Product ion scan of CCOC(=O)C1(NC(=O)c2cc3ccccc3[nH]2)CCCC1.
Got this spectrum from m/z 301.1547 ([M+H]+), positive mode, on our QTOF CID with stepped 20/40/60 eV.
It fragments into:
Dominant, > 30 % | 144.0452 / 227.1188 / 89.0391
Intermediate, 5–30 % | 116.0501 / 84.0812
Minor, ≤ 5 % | 255.1136
